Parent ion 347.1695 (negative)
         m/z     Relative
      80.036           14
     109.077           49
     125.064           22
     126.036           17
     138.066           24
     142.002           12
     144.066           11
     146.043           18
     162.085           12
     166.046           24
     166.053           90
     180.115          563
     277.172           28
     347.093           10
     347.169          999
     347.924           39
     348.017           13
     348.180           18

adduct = [M-H]-
neutral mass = 348.1773
candidate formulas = C13H20N10O2 (-0.8 ppm), C15H23F3N4O2 (-1.5 ppm), C17H27ClF2N2O (-3.5 ppm), C10H21FN10O3 (-4.1 ppm), C17H30Cl2N2O (+9.4 ppm); 45 CHNOPSFCl formulas within 10 ppm
formula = C15H23F3N4O2
rdbe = 5
smiles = Cc1noc(CC2CCCN(C(=O)NC(C(C)C)C(F)(F)F)C2)n1
instrument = Bruker timsTOF Pro 2
collision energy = stepped 20/40/60 eV
ccs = 181.0
